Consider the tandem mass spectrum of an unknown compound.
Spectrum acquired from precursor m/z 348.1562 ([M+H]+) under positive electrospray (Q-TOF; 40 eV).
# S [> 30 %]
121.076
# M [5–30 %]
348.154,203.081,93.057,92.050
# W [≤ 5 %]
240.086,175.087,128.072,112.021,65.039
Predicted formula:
C17H21N3O5
Putative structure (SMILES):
c1ccnc(CN2CC(C(=O)N3CCOC(CC(=O)O)C3)CC2=O)c1
